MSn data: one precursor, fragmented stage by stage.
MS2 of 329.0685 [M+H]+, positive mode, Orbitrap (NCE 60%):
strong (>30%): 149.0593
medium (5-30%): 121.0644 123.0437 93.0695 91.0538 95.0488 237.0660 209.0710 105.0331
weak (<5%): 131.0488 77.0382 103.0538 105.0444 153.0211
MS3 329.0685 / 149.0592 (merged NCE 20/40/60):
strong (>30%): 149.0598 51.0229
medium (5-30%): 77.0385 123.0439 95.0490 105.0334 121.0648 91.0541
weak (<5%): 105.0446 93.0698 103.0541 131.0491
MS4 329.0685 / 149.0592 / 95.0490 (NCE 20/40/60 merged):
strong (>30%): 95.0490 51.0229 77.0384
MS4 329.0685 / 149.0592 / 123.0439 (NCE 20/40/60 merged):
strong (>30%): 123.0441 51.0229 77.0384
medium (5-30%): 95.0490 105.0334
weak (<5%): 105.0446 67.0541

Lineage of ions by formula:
C17H14ClN2O3+, minus C8H5ClN2O gives C9H9O2+, minus C3H2O gives C6H7O+
C17H14ClN2O3+, minus C8H5ClN2O gives C9H9O2+, minus C2H2 gives C7H7O2+
Top-ranked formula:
C17H13ClN2O3
Structure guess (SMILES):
O=C(Cn1c(Cl)nc2ccccc21)c1ccc2c(c1)OCCO2
